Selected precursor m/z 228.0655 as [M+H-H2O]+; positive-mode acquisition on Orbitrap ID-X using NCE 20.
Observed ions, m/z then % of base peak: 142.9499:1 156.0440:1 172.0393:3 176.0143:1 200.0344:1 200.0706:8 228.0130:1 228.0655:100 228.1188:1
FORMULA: C13H11NO4
SMILES: O=C(O)c1c[nH]cc1-c1ccc2c(c1)OCCO2
